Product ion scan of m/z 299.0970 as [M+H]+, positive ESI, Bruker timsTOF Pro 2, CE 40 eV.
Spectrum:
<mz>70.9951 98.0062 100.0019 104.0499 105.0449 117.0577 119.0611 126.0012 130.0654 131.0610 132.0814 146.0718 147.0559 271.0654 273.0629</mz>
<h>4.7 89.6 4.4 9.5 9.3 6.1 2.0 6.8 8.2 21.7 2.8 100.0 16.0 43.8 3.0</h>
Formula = C15H14N4OS
Smiles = c1cnccc1C1(c2noc(Cc3cscn3)n2)CCC1
